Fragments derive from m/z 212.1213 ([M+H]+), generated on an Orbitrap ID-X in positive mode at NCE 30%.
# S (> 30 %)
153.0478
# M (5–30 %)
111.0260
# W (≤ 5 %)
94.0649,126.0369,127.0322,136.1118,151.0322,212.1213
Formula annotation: C10H17N3S
Candidate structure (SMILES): C(C)CNC1CCc2nc(N)sc2C1
